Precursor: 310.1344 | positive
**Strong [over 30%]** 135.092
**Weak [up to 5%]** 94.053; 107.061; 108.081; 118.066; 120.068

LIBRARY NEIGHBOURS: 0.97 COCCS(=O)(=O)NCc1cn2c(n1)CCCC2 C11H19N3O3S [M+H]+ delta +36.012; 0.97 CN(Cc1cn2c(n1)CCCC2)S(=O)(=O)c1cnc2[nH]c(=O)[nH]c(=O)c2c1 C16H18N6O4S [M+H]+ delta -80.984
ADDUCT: [M+H]+
CANDIDATE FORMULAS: C8H14F3N9O (-0.7 ppm), C13H19N5O2S (+3.8 ppm), C9H19N5O7 (-4.3 ppm), C10H15N9O3 (-8.6 ppm), C14H20N3O3P (+9.4 ppm); 35 CHNOPSFCl formulas within 10 ppm
FORMULA: C13H19N5O2S
FRAGMENTS: 135.092 C8H11N2+
RDBE: 7
GROUPS: sulfonamide, imidazole, pyrazole
SMILES: CN(Cc1cn2c(n1)CCCC2)S(=O)(=O)c1cnn(C)c1
INSTRUMENT: Bruker timsTOF Pro 2
COLLISION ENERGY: 40 eV
CCS: 172.6
